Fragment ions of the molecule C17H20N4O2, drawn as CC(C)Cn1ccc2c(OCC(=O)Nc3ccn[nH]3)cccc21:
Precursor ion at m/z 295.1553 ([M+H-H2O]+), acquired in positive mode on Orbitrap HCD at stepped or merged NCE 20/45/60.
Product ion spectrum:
295.1552 , 1.00 C17H19N4O+
227.1177 , 0.34 C14H15N2O+
202.1227 , 0.05 C13H16NO+
200.1068 , 0.28 C13H14NO+
199.1228 , 0.13 C13H15N2+
184.0630 , 0.14 C11H8N2O+
171.0552 , 0.07 C10H7N2O+
170.0603 , 0.03 C11H8NO+
155.0600 , 0.08 C10H7N2+
146.0598 , 0.07 C9H8NO+
144.0440 , 0.15 C9H6NO+
143.0601 , 0.16 C9H7N2+
129.0569 , 0.05 C9H7N+
118.0649 , 0.05 C8H8N+
94.0398 , 0.03 C4H4N3+
57.0696 , 0.05 C4H9+
